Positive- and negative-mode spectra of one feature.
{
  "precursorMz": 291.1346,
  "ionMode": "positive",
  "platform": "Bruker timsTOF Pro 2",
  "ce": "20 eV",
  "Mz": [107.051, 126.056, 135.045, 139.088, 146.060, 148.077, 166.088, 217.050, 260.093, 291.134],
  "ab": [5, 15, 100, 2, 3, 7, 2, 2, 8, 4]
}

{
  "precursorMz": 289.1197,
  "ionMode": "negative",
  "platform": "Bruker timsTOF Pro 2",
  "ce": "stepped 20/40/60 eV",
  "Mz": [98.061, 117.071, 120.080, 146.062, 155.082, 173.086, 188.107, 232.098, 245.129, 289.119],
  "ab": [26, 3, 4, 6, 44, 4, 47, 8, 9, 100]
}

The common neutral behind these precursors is 290.1273 from 291.1346 as [M+H]+, 290.1270 from 289.1197 as [M-H]-.
Q: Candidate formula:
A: C15H18N2O4
Q: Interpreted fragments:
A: from the [M-H]- precursor, 245.129 C14H17N2O2-; 232.098 C13H14NO3-; 188.107 C12H14NO-; 155.082 C7H11N2O2-; 98.061 C5H8NO-
Q: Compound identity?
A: 4-({N-methyl-1-[1-(methylcarbamoyl)cyclopropyl]formamido}methyl)benzoic acid
Q: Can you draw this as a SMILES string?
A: CNC(=O)C1(C(=O)N(C)Cc2ccc(C(=O)O)cc2)CC1
